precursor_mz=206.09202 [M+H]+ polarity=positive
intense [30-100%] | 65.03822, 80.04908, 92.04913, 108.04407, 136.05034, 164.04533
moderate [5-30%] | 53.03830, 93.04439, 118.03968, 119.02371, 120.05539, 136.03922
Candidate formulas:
C10H11N3O2 (-1.9 ppm), C5H12ClN7 (+2.3 ppm), C5H11F4N3O (+4.5 ppm)
Molecular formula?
C10H11N3O2
Assign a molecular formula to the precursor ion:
C10H12N3O2+
List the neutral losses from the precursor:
C3H6 (propene) to 164.04533
Calc. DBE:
7
Structural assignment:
CC(C)n1ncc2cc(C(=O)O)cnc21
Known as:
1-isopropyl-1H-pyrazolo[3,4-b]pyridine-5-carboxylic acid
Which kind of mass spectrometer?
Orbitrap ID-X
CE:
NCE 60
